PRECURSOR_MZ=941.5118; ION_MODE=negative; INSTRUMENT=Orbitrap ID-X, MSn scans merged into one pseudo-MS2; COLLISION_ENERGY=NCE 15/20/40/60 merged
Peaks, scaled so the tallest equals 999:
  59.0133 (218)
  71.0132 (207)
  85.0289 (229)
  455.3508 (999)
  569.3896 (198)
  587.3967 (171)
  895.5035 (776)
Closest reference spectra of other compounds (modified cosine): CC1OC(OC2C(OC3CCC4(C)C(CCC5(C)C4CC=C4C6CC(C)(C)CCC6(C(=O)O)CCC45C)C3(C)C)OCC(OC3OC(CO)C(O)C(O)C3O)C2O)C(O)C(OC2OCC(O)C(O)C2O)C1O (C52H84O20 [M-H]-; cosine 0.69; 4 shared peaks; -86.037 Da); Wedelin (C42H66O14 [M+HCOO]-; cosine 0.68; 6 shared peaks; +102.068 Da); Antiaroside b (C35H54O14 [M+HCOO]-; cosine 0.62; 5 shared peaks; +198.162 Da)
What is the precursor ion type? [M+HCOO]-
Top-ranked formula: C47H76O16
What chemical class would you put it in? Prenol lipids / Triterpenoids
Natural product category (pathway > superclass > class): Terpenoids > Triterpenoids > Oleanane triterpenoids
What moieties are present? carboxylic acid, alcohol, glycoside
Enter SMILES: C1OC(OC2CCC3(C)C(CCC4(C)C3CC=C3C5CC(C)(C)CCC5(C(=O)O)CCC34C)C2(C)C)C(OC2OC(C)C(O)C(O)C2O)C(O)C1OC1OC(CO)C(O)C(O)C1O
Which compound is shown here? Hederacolchiside A1
Organism(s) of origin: Serjania salzmanniana, Pulsatilla chinensis
